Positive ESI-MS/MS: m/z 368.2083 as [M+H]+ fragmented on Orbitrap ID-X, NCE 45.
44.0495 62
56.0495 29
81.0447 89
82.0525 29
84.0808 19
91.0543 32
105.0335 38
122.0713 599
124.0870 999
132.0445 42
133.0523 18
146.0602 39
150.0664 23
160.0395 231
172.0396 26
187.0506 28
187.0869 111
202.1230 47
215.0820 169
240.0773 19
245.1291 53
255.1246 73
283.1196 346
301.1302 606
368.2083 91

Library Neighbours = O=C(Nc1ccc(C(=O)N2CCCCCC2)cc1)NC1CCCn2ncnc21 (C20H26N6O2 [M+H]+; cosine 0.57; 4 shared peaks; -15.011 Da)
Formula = C20H25N5O2
Neutral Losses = C5H11N (piperidine) to 283.1196
Smiles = O=C(NCc1ccc(C(=O)N2CCCCC2)cc1)N1CCn2cncc2C1
